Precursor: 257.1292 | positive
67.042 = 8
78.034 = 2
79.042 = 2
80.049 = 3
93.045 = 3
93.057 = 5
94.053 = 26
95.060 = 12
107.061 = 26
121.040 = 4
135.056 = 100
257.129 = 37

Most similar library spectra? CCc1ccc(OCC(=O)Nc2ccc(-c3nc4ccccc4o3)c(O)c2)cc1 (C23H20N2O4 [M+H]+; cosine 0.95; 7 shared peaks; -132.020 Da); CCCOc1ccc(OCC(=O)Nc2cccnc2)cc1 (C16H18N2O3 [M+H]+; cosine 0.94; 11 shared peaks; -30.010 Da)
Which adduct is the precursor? [M+H]+
Formula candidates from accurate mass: C7H18ClFN6O (+1.8 ppm), C6H18FN6O2P (+2.5 ppm), C15H16N2O2 (+2.9 ppm), C12H20ClF3 (+5.3 ppm); 18 CHNOPSFCl formulas within 10 ppm
Formula: C15H16N2O2
Substructures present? amide, benzene ring, pyridine
2D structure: Cc1ccc(OCC(=O)Nc2cccnc2)c(C)c1
Instrument: Bruker timsTOF Pro 2
Energy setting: stepped 20/40/60 eV
CCS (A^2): 167.6
